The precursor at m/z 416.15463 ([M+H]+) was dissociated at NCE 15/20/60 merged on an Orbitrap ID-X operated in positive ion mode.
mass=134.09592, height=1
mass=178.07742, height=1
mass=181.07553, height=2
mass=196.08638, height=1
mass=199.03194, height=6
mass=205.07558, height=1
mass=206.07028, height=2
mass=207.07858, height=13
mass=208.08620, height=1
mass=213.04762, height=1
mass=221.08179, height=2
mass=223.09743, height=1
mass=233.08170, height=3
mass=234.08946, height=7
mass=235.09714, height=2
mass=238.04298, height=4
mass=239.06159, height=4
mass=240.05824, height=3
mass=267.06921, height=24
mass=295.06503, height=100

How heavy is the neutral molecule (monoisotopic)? 415.1467. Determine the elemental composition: C23H21N5OS. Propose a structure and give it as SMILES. Cc1ccc(NC(=O)CSc2ccc(-c3ccc(-n4cccn4)cc3)nn2)c(C)c1.
